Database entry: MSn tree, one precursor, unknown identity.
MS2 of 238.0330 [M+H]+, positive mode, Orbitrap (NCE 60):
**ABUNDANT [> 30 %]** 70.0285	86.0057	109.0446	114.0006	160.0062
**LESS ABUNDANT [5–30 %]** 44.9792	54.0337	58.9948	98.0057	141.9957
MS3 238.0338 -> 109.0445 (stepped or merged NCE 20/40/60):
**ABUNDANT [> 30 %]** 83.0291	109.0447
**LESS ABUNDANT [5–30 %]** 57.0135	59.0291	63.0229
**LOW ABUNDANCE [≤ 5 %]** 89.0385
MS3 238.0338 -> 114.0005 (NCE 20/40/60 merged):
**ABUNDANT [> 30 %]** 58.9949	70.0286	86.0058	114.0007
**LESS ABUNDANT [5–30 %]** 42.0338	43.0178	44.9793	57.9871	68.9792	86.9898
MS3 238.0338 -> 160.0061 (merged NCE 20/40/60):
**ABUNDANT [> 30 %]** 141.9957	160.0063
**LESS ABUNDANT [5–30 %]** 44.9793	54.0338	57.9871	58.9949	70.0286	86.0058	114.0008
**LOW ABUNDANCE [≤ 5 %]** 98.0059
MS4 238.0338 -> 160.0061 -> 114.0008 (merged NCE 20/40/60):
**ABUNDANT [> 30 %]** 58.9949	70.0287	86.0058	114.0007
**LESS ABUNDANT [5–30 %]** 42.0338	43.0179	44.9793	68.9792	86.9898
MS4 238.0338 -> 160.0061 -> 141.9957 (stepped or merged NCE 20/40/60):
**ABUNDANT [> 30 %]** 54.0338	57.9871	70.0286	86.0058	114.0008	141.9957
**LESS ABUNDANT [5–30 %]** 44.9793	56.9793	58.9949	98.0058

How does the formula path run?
C11H9FNO2S+ -(C4H3NO2S)-> C7H6F+
C11H9FNO2S+ -(C7H5FO)-> C4H4NOS+
1. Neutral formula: C11H8FNO2S
2. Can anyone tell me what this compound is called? 2-[(2-fluorophenyl)methyl]-1,3-thiazole-5-carboxylic acid
3. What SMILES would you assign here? O=C(O)c1cnc(Cc2ccccc2F)s1
